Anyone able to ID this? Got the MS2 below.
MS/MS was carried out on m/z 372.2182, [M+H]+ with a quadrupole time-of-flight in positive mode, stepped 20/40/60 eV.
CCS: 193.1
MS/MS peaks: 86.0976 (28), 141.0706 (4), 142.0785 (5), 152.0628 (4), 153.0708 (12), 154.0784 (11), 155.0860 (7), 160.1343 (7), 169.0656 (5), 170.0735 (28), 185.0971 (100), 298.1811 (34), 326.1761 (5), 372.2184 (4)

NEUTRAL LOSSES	C3H6O2 (C3H6O2 (methyl acetate or propionic acid)) to 298.1811
FORMULA	C22H29NO4
SMILES	CCOC(=O)C(NC(=O)C(C)c1ccc2cc(OC)ccc2c1)C(C)(C)C
